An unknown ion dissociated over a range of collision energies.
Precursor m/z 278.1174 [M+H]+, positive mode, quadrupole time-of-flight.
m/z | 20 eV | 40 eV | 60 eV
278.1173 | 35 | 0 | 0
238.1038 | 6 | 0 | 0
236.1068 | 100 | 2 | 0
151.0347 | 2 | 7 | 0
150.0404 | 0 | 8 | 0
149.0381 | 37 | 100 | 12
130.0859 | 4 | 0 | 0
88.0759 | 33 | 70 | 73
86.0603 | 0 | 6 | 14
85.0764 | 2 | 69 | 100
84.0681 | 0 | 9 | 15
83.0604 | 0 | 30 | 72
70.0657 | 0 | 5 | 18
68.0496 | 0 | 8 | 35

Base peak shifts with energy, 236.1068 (C8H18N3O3S+) first, then 85.0764 (C4H9N2+) at the top of the ramp.
Fragments	236.1068 C8H18N3O3S+; 149.0381 C4H9N2O2S+; 88.0759 C4H10NO+; 86.0603 C4H8NO+; 85.0764 C4H9N2+; 84.0681 C4H8N2+; 83.0604 C4H7N2+; 70.0657 C4H8N+
Formula	C10H19N3O4S
Smiles	C1CN(S(=O)(=O)N2CCN(C(C)=O)CC2)CCO1
Name	1-[4-(morpholine-4-sulfonyl)piperazin-1-yl]ethan-1-one
